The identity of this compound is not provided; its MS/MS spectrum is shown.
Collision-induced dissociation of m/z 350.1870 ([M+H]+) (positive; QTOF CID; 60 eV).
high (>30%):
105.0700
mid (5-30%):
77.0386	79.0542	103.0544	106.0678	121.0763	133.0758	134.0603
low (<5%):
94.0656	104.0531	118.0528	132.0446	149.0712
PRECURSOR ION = C21H24N3O2+
FORMULA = C21H23N3O2
GROUPS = amide; benzene ring
SMILES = C(C)(C)c1noc(-c2cccc(C)c2NC(=O)Cc2ccccc2C)n1
